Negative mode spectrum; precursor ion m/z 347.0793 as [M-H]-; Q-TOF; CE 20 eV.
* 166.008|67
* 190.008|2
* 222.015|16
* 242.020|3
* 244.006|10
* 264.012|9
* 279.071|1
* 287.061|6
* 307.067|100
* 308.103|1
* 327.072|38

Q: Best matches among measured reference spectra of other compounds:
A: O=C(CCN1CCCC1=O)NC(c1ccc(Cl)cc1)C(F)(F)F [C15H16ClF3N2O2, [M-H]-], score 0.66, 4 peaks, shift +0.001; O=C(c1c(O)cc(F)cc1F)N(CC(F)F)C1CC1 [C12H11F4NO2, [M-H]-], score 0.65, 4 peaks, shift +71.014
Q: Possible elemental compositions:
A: C13H15F3N4O2S (-0.6 ppm), C11H17F4N2O4P (+1.1 ppm), C14H19F2N2O2PS (-2.1 ppm), C15H16N4O4S (-7.6 ppm), C15H13F5N2O2 (-9.0 ppm); 106 CHNOPSFCl formulas within 10 ppm
Q: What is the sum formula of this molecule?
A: C13H15F3N4O2S
Q: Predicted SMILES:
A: Cc1nsc2ncn(CC(=O)N(CC(F)(F)F)C(C)C)c(=O)c12
